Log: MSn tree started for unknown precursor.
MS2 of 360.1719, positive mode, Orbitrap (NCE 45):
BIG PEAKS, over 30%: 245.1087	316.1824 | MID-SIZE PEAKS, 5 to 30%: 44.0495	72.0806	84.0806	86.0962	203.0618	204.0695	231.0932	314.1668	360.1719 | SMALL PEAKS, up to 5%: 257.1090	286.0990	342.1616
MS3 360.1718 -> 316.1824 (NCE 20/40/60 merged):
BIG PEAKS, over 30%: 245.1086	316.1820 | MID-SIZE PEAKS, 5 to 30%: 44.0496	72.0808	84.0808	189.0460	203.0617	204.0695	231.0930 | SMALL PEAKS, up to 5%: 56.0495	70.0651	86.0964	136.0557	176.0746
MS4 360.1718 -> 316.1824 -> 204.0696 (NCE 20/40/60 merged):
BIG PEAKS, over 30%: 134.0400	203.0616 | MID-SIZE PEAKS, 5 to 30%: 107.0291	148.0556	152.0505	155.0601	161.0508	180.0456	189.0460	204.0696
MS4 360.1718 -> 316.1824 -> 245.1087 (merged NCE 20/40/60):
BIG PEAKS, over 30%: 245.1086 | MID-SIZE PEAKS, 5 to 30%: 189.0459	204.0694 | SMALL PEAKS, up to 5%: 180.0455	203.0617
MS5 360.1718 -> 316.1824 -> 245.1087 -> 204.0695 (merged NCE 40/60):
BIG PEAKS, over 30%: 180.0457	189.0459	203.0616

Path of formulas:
C19H23FN3O3+ -(CO2)-> C18H23FN3O+ -(C7H14N)-> C11H9FN2O+
C19H23FN3O3+ -(CO2)-> C18H23FN3O+ -(C4H9N)-> C14H14FN2O+ -(C3H5)-> C11H9FN2O+
Which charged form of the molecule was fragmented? [M+H]+. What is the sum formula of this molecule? C19H22FN3O3. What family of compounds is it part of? Quinolines and derivatives / Quinoline carboxylic acids. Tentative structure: CCN1CCN(c2cc3c(cc2F)c(=O)c(C(=O)O)cn3C2CC2)CC1. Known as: Enrofloxacin.
